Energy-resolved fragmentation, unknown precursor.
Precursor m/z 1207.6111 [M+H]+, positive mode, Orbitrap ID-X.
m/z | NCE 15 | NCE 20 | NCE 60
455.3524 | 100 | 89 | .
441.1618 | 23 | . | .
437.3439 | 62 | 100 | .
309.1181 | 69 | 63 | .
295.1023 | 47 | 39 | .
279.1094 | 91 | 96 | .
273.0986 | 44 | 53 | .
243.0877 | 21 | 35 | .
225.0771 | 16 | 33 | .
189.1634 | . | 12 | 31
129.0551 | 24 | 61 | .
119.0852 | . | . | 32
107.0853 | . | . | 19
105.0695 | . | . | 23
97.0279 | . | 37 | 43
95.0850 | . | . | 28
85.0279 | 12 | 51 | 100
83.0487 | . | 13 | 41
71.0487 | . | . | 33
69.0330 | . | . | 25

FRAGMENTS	441.1618 C17H29O13+; 309.1181 C12H21O9+; 295.1023 C11H19O9+; 279.1094 C11H19O8+; 129.0551 C6H9O3+; 97.0279 C5H5O2+; 85.0279 C4H5O2+; 83.0487 C5H7O+
FORMULA	C58H94O26
CLASS	Lipids and lipid-like molecules > Prenol lipids
NAME	Fulvotomentoside A
SMILES	O(C1OCC(O)C(O)C1O)C1C(O)COC(OC2CCC3(C)C(CCC4(C)C3CC=C3C5CC(C)(C)CCC5(C(=O)OC5OC(CO)C(OC6OC(CO)C(O)C(O)C6O)C(O)C5O)CCC34C)C2(C)CO)C1OC1OC(C)C(O)C(O)C1O
